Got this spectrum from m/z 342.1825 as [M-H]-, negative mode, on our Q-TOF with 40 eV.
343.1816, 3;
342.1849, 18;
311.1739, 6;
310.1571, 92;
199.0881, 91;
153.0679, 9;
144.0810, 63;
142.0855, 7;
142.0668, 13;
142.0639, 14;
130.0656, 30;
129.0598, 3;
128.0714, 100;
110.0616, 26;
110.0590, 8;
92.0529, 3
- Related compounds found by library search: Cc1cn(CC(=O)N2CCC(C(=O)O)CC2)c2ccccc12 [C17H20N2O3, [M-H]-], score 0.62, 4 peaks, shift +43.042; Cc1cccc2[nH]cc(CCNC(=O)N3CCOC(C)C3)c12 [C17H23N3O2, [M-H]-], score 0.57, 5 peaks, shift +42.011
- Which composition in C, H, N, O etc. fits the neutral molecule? C19H25N3O3
- Which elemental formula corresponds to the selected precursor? C19H24N3O3-
- Assigned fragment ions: 310.1571 C18H20N3O2-, 199.0881 C12H11N2O-, 153.0679 C7H9N2O2-, 144.0810 C10H10N-, 142.0668 C10H8N-, 130.0656 C9H8N-, 128.0714 C6H10NO2-, 110.0616 C6H8NO-
- Losses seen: CH4O (methanol) to 310.1571
- Inferred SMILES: c12[nH]cc(CCNC(=O)N3CCC(C(=O)OC)CC3)c1cccc2C
